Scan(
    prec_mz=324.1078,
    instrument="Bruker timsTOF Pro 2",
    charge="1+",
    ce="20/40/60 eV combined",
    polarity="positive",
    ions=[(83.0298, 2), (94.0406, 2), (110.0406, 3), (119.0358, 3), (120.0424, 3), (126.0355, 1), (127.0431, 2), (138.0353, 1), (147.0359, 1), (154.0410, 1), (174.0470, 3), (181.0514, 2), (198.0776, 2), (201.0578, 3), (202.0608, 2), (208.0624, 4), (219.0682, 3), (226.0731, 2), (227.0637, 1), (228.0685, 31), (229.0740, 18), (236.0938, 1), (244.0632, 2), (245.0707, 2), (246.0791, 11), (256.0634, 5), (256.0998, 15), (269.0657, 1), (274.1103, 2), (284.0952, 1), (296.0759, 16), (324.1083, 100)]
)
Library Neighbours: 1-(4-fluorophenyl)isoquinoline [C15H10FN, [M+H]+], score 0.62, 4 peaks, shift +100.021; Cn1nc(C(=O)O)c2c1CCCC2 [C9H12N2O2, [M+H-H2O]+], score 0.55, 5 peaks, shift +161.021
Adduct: [M+H]+
Formula: C14H12F3N5O
Groups: aniline nitrogen; benzene ring; imidazole; pyrimidine; aryl fluoride
Smiles: CCn1cnc2c(Nc3ccc(OC(F)F)c(F)c3)ncnc21
